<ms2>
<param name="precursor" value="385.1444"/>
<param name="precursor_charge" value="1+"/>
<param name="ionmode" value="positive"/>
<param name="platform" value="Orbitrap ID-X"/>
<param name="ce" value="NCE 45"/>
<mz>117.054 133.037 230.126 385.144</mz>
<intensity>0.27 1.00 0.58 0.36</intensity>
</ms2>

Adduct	[M+Na]+
Formula	C18H20F2N4O2
Smiles	Cc1cnc(OCC2CCCN(C(=O)Nc3c(F)cccc3F)C2)nc1
Name	N-(2,6-Difluorophenyl)-3-[(5-methylpyrimidin-2-yl)oxymethyl]piperidine-1-carboxamide
